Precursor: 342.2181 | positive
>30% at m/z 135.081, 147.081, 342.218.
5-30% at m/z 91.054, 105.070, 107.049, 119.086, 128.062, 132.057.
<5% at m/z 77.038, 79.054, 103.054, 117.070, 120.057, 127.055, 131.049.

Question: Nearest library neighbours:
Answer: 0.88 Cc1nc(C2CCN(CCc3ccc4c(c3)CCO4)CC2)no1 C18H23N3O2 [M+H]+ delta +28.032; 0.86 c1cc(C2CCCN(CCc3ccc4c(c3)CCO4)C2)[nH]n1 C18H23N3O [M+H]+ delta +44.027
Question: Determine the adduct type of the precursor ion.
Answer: [M+H]+
Question: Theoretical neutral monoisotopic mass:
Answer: 341.2103
Question: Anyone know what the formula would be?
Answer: C20H27N3O2
Question: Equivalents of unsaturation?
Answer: 9
Question: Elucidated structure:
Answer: CC(C)c1nc(C2CCCN(CCc3ccc4c(c3)CCO4)C2)no1
Question: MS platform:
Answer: Bruker timsTOF Pro 2
Question: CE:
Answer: 20/40/60 eV combined
Question: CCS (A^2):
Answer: 189.0
